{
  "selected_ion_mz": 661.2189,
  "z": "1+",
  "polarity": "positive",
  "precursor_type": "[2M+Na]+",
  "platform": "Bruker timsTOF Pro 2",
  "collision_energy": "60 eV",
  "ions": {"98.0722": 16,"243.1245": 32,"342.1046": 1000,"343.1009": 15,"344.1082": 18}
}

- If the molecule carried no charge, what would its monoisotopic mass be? 319.1144
- Formula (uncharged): C13H16F3N3O3
- Output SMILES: CC(C)n1ncc(C(=O)N2CCC(C(=O)O)C2)c1C(F)(F)F
- Compound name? 1-[1-(propan-2-yl)-5-(trifluoromethyl)-1H-pyrazole-4-carbonyl]pyrrolidine-3-carboxylic acid
